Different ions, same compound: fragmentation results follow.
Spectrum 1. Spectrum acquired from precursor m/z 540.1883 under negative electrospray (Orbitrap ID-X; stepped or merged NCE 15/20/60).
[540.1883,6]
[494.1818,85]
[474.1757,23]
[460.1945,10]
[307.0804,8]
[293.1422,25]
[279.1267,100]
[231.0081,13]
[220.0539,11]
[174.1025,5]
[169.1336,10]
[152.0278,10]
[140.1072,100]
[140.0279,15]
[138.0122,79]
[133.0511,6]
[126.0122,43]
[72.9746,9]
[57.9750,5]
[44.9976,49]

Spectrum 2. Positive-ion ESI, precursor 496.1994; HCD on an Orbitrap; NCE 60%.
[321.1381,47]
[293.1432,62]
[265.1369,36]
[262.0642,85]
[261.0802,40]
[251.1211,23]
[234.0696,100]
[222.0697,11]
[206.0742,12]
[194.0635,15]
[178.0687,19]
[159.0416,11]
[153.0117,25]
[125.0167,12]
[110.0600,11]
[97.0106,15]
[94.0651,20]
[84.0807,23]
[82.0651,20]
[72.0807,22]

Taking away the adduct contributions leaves 495.1901 from 540.1883 as [M+HCOO]-, 495.1921 from 496.1994 as [M+H]+.
Q: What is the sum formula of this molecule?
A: C23H28F3N5O2S
Q: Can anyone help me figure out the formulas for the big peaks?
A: from the [M+H]+ precursor, 321.1381 C15H21N4O2S+, 293.1432 C14H21N4OS+, 262.0642 C12H12N3O2S+, 261.0802 C12H13N4OS+, 234.0696 C11H12N3OS+
Q: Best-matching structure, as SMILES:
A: CCCNC(=O)C1CCCN(c2ccc(SCC(=O)NCc3ccc(C(F)(F)F)cc3)nn2)C1
